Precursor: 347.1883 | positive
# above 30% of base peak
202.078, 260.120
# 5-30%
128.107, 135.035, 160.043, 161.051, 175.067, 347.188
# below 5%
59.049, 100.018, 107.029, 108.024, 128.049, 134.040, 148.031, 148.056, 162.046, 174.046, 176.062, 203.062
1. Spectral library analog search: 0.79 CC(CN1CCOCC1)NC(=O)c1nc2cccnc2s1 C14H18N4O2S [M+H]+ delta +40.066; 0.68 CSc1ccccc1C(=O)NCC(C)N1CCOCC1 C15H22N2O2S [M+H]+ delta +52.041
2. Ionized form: [M+H]+
3. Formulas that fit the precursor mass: C11H23FN10S (-0.5 ppm), C18H23FN4O2 (+1.5 ppm), C15H24F2N4O3 (-1.8 ppm), C18H31FOS2 (+2.9 ppm); 20 CHNOPSFCl formulas within 5 ppm
4. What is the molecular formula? C18H23FN4O2
5. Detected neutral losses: C4H9NO (morpholine) to 260.120
6. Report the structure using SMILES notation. Cc1nc2cc(F)cc(C(=O)NC(C)CN3CCOCC3)c2nc1C
7. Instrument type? Orbitrap ID-X, MSn scans merged into one pseudo-MS2
8. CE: NCE 20/30/40/60 merged
